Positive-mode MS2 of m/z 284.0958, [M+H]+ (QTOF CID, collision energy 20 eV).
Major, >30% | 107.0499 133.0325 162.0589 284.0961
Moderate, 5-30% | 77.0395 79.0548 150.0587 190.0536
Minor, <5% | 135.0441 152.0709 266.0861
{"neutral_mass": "283.0878", "formula": "C13H17NO4S", "rdbe": "6", "smiles": "O=C(COc1ccccc1)NC1CCS(=O)(=O)CC1"}
